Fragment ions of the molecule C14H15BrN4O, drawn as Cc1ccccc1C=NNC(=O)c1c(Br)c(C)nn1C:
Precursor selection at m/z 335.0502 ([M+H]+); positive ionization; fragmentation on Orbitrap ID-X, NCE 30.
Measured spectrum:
strong (>30%): 174.9867 118.0651
medium (5-30%): 161.0710 335.0506 91.0541 217.9928 200.9659 96.0681
weak (<5%): 117.0573
